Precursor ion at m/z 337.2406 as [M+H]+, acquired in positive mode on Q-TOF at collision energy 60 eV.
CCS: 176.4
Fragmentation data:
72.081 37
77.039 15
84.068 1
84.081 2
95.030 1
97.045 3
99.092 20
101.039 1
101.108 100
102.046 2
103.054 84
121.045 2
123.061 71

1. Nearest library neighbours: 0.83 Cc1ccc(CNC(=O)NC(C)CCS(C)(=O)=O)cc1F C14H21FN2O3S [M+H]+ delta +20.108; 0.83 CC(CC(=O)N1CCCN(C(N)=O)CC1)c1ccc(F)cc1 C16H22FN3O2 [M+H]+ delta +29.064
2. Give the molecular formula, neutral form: C18H29FN4O
3. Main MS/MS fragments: 123.061 C8H8F+; 103.054 C8H7+; 101.108 C5H13N2+; 99.092 C5H11N2+; 72.081 C4H10N+
4. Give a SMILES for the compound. CN1CCN(C(C)(C)CNC(=O)NCCc2ccc(F)cc2)CC1
5. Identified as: 1-[2-(4-fluorophenyl)ethyl]-3-[2-methyl-2-(4-methylpiperazin-1-yl)propyl]urea
